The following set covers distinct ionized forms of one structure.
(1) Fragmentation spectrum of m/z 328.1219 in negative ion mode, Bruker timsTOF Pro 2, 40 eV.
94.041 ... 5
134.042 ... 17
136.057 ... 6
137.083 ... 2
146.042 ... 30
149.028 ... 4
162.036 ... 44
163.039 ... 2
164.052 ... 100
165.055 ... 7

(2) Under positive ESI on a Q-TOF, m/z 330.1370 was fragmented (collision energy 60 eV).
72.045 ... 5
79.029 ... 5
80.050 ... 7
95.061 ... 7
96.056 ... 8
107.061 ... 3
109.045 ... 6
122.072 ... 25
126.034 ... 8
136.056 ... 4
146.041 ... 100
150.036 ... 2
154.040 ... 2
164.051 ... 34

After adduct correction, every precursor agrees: 329.1292 from 328.1219 as [M-H]-, 329.1297 from 330.1370 as [M+H]+.
Suggest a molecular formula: C16H16FN5O2. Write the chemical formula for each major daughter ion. from the [M-H]- precursor, 164.052 C9H7FNO-; 162.036 C9H5FNO-; 146.042 C9H5FN-; 136.057 C8H7FN-; 134.042 C8H5FN-. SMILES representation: O=C1CC(C(=O)NCCNc2ncccn2)c2ccc(F)cc2N1. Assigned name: 7-fluoro-2-oxo-N-{2-[(pyrimidin-2-yl)amino]ethyl}-1,2,3,4-tetrahydroquinoline-4-carboxamide.
